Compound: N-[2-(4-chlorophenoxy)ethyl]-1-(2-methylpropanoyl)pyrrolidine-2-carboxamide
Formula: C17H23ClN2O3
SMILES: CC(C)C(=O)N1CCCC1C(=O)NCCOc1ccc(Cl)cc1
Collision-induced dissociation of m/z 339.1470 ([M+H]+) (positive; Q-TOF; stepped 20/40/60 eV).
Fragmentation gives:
LARGE (over 30%): 140.1078	168.1027	70.0668 | MEDIUM (5 to 30%): 269.1065
CCS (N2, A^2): 179.6
